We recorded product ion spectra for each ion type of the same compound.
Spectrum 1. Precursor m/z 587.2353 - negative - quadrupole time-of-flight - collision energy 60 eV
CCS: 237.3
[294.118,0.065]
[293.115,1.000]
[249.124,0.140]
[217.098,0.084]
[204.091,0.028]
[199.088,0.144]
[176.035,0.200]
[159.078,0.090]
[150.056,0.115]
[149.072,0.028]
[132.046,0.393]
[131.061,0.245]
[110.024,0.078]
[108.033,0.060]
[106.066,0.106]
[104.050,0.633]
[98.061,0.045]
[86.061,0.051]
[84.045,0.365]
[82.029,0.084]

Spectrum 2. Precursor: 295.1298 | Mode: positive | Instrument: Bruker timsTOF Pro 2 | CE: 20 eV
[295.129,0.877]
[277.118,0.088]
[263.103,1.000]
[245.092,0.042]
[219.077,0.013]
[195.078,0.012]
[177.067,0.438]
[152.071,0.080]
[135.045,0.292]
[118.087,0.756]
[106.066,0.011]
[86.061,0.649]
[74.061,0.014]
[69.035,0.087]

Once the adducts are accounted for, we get 294.1213 from 587.2353 as [2M-H]-, 294.1225 from 295.1298 as [M+H]+.
formula: C14H18N2O5
fragments: from the [M+H]+ precursor, 263.103 C13H15N2O4+; 177.067 C9H9N2O2+; 135.045 C8H7O2+; 118.087 C5H12NO2+; 86.061 C4H8NO+
smiles: COC1COCC1NC(=O)NCc1cccc(C(=O)O)c1
